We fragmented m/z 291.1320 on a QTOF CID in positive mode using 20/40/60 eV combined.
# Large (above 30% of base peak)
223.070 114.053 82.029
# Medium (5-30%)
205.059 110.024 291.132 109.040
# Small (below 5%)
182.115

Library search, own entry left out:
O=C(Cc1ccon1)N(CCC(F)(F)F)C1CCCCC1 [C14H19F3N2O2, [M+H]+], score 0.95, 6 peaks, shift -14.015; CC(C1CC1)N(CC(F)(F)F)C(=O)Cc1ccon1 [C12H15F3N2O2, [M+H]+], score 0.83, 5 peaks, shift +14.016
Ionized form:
[M+H]+
Formula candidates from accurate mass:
C13H17F3N2O2 (+1.8 ppm), C9H19N6O3P (-3.1 ppm), C11H22N4OS2 (+4.2 ppm), C13H20F2N2OS (-5.9 ppm), C13H23ClN2OS (+9.5 ppm); 27 CHNOPSFCl formulas within 10 ppm
Which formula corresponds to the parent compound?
C13H17F3N2O2
Major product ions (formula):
223.070 C8H10F3N2O2+; 114.053 C3H7F3N+; 82.029 C4H4NO+
Compound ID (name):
N-cyclopentyl-2-(1,2-oxazol-3-yl)-N-(3,3,3-trifluoropropyl)acetamide
Translate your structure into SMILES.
O=C(Cc1ccon1)N(CCC(F)(F)F)C1CCCC1
